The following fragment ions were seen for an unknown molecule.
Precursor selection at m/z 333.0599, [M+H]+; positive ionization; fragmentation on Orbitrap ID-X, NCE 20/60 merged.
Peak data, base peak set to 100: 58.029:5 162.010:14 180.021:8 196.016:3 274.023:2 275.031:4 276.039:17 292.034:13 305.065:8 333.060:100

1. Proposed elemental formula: C17H11ClF2N2O
2. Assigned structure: CNC(=O)c1cc(-c2c(F)cccc2F)nc2ccc(Cl)cc12
